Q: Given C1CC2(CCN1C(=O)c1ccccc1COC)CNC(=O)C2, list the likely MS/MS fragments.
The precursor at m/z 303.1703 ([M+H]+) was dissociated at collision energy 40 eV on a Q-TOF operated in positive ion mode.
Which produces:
- above 30% of base peak: 91.054, 119.049, 146.060, 271.144
- 5-30%: 134.061, 149.060
CCS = 174.2
